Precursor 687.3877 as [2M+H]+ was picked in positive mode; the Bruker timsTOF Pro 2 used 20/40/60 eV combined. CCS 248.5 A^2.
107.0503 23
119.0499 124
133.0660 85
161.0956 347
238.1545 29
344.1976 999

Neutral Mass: 343.1896
Formula: C19H25N3O3
Fragments: 344.1976 C19H26N3O3+; 161.0956 C11H13O+; 133.0660 C9H9O+; 119.0499 C8H7O+
Smiles: Cc1noc(C2CCC(CNCc3ccccc3OCC3CC3)O2)n1
